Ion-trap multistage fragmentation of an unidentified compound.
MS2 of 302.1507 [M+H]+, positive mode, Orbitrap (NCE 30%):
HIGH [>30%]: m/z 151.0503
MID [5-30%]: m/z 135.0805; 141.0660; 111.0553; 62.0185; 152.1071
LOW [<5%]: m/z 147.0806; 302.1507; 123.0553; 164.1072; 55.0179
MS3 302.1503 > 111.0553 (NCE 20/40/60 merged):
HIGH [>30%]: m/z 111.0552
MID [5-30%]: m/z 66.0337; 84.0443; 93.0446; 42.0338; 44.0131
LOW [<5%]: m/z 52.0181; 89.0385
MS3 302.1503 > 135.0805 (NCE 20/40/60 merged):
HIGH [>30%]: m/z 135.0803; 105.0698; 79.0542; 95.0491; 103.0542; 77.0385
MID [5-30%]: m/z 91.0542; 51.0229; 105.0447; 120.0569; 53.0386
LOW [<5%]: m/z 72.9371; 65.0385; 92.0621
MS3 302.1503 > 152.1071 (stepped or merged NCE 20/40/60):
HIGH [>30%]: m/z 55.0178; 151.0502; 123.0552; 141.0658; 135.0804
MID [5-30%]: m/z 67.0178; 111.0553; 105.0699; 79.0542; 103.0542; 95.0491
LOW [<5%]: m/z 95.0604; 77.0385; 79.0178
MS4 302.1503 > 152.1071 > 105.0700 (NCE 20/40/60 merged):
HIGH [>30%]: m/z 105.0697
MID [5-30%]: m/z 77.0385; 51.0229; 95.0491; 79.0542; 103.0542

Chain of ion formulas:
C16H20N3O3+ -(C11H13NO2)-> C5H7N2O+
C16H20N3O3+ -(C7H9N3O2)-> C9H11O+
C16H20N3O3+ -(C7H6N2O2)-> C9H14NO+ -(CH5NO)-> C8H9+
Elemental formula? C16H19N3O3
Connectivity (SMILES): COc1ccccc1CCNC(=O)Cn1cnc(C)cc1=O
